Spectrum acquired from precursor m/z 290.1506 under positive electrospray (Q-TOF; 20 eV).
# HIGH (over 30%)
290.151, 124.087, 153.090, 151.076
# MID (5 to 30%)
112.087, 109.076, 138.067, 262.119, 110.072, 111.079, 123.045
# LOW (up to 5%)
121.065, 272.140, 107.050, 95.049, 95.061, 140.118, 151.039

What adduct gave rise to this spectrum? [M+H]+
Predicted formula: C15H19N3O3
Write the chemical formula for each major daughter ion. 262.119 C13H16N3O3+; 153.090 C9H13O2+; 151.076 C9H11O2+; 138.067 C6H8N3O+; 124.087 C6H10N3+; 112.087 C5H10N3+; 111.079 C7H11O+; 110.072 C5H8N3+
Losses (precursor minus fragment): C2H4 (ethylene) to 262.119
Elucidated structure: CCOc1ccccc1OCC(=O)Nc1c(C)n[nH]c1C
